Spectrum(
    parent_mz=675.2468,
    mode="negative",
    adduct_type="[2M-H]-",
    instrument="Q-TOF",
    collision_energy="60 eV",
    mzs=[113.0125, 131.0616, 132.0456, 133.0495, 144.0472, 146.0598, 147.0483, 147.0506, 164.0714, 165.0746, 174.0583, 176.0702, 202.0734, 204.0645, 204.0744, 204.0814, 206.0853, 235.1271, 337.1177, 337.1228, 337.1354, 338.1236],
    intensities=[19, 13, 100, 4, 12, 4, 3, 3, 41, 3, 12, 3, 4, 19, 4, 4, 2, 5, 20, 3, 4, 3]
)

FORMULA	C19H18N2O4
SMILES	N#CCc1ccc(OCC(=O)NC(Cc2ccccc2)C(=O)O)cc1
